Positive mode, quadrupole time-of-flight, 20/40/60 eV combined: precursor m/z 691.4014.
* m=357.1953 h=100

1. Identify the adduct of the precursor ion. [2M+Na]+
2. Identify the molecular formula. C19H27FN2O2
3. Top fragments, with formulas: 357.1953 C19H27FN2NaO2+
